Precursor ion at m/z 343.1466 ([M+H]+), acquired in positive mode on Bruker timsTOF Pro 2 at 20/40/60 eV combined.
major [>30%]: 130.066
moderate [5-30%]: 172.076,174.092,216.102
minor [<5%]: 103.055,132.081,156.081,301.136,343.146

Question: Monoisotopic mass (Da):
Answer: 342.1380
Question: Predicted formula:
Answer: C19H19FN2O3
Question: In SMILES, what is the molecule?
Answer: CC(=O)N1CC(CCC(=O)Nc2cccc(O)c2F)c2ccccc21
